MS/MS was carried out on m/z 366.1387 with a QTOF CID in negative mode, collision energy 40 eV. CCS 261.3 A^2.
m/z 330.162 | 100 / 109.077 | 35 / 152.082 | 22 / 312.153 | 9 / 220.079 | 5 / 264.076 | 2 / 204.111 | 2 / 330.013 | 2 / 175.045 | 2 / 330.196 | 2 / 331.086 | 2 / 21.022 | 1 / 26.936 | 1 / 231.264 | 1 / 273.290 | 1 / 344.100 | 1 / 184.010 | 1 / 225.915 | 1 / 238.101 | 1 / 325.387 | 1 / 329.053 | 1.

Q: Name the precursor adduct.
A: [M+Cl]-
Q: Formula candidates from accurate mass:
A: C8H20F3N9O2 (+0.3 ppm), C18H22FN3O2 (-0.9 ppm), C13H22F5N3O (+3.0 ppm), C13H25F4N3S (-3.7 ppm), C10H27ClFN7S (-8.5 ppm); 36 CHNOPSFCl formulas within 10 ppm
Q: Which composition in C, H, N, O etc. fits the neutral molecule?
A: C18H22FN3O2
Q: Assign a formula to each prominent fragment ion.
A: 330.162 C18H21FN3O2-; 312.153 C18H19FN3O-; 220.079 C12H11FNO2-; 152.082 C7H10N3O-; 109.077 C6H9N2-
Q: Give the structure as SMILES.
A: CC(C)c1cc(C(=O)NC2(c3cccc(F)c3)CCOCC2)n[nH]1
